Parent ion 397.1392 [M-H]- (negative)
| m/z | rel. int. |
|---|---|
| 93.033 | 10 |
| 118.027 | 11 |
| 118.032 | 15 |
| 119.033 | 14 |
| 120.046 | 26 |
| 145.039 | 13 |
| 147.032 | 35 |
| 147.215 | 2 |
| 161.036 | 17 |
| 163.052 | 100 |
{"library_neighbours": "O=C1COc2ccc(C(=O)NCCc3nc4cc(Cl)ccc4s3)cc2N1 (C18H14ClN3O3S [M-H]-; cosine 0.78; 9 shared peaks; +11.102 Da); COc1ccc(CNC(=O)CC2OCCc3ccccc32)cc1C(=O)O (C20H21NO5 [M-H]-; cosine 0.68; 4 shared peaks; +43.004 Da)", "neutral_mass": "398.1478", "formula": "C21H22N2O6", "fragments": "163.052 C8H7N2O2-, 161.036 C8H5N2O2-, 145.039 C8H5N2O-, 120.046 C7H6NO-, 93.033 C6H5O-", "rdbe": "12", "smiles": "c1ccc(OC)cc1C(CC(=O)OCC)NC(=O)c1ccc2c(c1)OCC(=O)N2", "instrument": "Bruker timsTOF Pro 2", "collision_energy": "60 eV", "ccs": "209.8"}
